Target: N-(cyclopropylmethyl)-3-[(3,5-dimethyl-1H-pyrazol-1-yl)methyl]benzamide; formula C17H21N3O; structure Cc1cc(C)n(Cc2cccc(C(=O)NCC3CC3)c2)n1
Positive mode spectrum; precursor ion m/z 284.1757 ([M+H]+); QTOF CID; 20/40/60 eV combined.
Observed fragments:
x = [119.0500, 284.1762, 91.0552, 188.1077, 213.1031, 159.0759, 230.1293, 90.0473, 134.0607, 89.0397, 141.0708, 185.1085, 115.0552, 118.0423]
h = [100, 82, 68, 42, 34, 6, 5, 4, 3, 3, 3, 2, 2, 2]
label = ["C8H7O+", "C17H22N3O+", "C7H7+", "C12H14NO+", "C13H13N2O+", "", "C13H16N3O+", "C7H6+", "C8H8NO+", "C7H5+", "", "C12H13N2+", "", ""]
